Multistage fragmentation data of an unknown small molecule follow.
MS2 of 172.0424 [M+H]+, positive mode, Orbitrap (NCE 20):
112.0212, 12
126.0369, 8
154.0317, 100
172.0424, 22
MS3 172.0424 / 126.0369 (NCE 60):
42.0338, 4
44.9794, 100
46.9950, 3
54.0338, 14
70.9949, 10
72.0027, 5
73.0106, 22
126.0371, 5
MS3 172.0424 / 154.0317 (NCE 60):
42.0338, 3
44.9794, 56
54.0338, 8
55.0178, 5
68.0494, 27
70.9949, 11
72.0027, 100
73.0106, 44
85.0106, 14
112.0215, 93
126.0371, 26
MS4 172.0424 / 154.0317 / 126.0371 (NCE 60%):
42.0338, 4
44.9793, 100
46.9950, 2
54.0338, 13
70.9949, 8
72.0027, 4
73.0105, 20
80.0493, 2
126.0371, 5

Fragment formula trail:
C7H10NO2S+, minus CH2O2 gives C6H8NS+
C7H10NO2S+, minus H2O gives C7H8NOS+, minus CO gives C6H8NS+
- Top-ranked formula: C7H9NO2S
- What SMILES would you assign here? Cc1csc(CCC(=O)O)n1
